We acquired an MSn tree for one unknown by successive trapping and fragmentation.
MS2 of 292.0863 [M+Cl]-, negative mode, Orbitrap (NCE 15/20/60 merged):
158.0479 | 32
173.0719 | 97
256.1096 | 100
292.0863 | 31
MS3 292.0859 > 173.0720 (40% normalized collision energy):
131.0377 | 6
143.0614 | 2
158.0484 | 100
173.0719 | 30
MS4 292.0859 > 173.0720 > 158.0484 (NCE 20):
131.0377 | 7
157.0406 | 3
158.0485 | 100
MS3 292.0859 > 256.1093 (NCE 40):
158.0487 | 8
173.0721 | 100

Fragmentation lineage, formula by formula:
C14H15ClN3O2- -(C4H6ClNO)-> C10H9N2O- -(CH3)-> C9H6N2O-
C14H15ClN3O2- -(ClH)-> C14H14N3O2-
- Neutral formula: C14H15N3O2
- SMILES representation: Cn1c(=O)ccc2ccc(NC(=O)NC3CC3)cc21
